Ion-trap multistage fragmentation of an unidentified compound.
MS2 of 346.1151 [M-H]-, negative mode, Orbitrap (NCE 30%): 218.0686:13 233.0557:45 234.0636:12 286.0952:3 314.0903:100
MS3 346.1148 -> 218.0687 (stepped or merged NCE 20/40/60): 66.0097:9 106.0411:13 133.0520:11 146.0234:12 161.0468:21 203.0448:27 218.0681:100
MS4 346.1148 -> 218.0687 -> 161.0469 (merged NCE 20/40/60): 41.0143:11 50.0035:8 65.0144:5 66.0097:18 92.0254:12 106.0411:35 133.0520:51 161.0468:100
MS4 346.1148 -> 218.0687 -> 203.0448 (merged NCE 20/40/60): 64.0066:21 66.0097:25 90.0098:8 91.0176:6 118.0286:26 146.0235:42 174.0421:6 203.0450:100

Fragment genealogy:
C15H16N5O5- -(C6H8O3)-> C9H8N5O2- -(C2H3NO)-> C7H5N4O-
C15H16N5O5- -(C6H8O3)-> C9H8N5O2- -(CH3)-> C8H5N5O2-
{"formula": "C15H17N5O5", "smiles": "COC(=O)Cn1c(NCc2ccco2)nc2c1c(=O)n(C)c(=O)n2C"}
